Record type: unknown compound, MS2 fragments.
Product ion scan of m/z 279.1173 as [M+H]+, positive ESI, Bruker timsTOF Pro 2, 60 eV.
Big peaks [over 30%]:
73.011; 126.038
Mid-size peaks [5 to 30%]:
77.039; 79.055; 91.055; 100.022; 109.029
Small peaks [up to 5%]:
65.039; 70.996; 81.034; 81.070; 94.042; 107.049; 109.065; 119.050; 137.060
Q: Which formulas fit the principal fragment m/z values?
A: 126.038 C6H8NS+; 100.022 C4H6NS+; 91.055 C7H7+; 79.055 C6H7+; 77.039 C6H5+
Q: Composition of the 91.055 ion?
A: C7H7+
Q: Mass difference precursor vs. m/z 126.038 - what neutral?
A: C8H11NO2
Q: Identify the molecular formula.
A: C14H18N2O2S
Q: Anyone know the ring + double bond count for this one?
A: 7
Q: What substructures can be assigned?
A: amide, furan, thiazole
Q: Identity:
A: N-[1-(5-methyl-1,3-thiazol-2-yl)ethyl]-3-(propan-2-yl)furan-2-carboxamide
Q: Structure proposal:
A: c1cc(C(C)C)c(C(=O)NC(C)c2ncc(C)s2)o1
